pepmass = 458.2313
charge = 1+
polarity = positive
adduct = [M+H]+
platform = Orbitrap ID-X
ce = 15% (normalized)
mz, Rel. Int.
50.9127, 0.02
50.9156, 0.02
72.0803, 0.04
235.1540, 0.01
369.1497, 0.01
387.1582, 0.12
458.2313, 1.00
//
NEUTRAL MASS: 457.2245
CANDIDATE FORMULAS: C24H32ClN5O2 (-0.9 ppm), C19H35ClF3N5S (-3.0 ppm), C21H33ClFN5O3 (-3.4 ppm); 63 CHNOPSFCl formulas within 5 ppm
FORMULA: C24H32ClN5O2
FRAGMENTS: 387.1582 C20H24ClN4O2+; 72.0803 C4H10N+
NAME: Ipatasertib
SMILES: CC(C)NCC(C(=O)N1CCN(c2ncnc3c2C(C)CC3O)CC1)c1ccc(Cl)cc1
